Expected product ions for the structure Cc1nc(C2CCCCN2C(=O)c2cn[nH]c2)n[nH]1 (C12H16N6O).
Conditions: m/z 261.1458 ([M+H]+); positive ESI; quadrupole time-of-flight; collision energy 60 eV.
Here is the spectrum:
mz,intensity,formula
150.1037,4,C8H12N3+
134.0723,3,C7H8N3+
122.0722,3,C6H8N3+
95.0245,100,C4H3N2O+
84.0813,28,C5H10N+
84.0562,44,C3H6N3+
